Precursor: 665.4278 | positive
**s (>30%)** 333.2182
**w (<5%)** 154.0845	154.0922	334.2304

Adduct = [2M+H]+
Formula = C19H28N2O3
Smiles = N(CCc1ccc(OC(C)C)cc1)C(=O)CC(C)N1CCCC1=O
Instrument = Bruker timsTOF Pro 2
Collision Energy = 20 eV
Ccs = 257.3
